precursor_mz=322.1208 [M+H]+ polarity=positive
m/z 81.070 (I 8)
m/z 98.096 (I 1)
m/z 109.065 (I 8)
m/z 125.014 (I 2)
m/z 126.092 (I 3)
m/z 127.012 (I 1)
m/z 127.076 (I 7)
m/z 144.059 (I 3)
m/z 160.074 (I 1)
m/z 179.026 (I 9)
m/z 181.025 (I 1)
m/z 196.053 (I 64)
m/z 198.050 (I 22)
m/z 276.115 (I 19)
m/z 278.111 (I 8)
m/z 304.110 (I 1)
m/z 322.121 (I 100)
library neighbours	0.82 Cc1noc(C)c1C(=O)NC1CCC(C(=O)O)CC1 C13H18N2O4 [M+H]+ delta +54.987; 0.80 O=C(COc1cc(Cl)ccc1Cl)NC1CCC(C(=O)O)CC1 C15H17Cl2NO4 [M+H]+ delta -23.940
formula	C17H20ClNO3
neutral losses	CH2O2 (formic acid (or H2O + CO)) to 276.115
smiles	O=C(O)C1CCC(NC(=O)C2CC2c2ccccc2Cl)CC1
instrument	Bruker timsTOF Pro 2
collision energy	20 eV
ccs	179.3
